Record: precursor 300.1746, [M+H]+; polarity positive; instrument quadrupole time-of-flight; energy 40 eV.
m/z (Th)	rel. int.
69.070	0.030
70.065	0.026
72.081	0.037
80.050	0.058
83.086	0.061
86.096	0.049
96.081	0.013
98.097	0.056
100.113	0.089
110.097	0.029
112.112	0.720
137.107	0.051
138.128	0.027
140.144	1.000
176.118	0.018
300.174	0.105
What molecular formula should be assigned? C14H25N3O2S. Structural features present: tertiary amine, nitrile, sulfonamide, piperidine. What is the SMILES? CC1CCCN(CC(C)NS(=O)(=O)CC2(C#N)CC2)C1.
